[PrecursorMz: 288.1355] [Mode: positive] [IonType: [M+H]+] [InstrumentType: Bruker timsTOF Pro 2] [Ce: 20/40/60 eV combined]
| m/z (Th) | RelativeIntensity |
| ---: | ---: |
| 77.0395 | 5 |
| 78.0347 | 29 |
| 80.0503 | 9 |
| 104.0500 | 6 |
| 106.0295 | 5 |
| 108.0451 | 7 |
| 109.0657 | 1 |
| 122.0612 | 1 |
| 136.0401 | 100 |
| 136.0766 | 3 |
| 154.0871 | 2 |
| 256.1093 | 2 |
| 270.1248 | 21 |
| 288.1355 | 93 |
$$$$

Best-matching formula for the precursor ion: C15H18N3O3+
What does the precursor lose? H2O (water) to 270.1248
Which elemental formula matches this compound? C15H17N3O3
What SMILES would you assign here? COCCc1ccnc(NC(=O)c2cccnc2OC)c1
